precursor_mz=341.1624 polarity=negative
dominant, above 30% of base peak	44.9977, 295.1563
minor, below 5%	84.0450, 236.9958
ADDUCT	[M+HCOO]-
FORMULA	C17H20N4O
PRECURSOR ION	C18H21N4O3-
FRAGMENTS	295.1563 C17H19N4O-
GROUPS	amide, benzene ring
SMILES	O=C(NC1CCc2nnc(Cc3ccccc3)n2C1)C1CC1
INSTRUMENT	Orbitrap ID-X
COLLISION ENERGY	20% (normalized)
